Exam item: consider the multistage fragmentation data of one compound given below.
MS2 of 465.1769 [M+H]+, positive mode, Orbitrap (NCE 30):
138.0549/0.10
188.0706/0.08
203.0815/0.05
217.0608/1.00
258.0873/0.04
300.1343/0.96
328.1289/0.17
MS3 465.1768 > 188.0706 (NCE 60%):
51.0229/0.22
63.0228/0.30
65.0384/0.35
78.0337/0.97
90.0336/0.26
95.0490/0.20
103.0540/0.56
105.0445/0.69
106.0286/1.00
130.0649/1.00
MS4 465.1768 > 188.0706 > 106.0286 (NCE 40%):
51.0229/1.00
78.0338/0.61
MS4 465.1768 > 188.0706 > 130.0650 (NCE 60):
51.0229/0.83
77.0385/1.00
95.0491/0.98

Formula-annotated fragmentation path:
C24H25N4O6+ -(C13H15N3O4)-> C11H10NO2+ -(C5H6O)-> C6H4NO+
C24H25N4O6+ -(C13H15N3O4)-> C11H10NO2+ -(C2H2O2)-> C9H8N+
Formula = C24H24N4O6
Smiles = CCn1c(=O)[nH]c2cc(C(=O)N3CCC(C(=O)Nc4ccc5c(c4)OCO5)CC3)ccc2c1=O
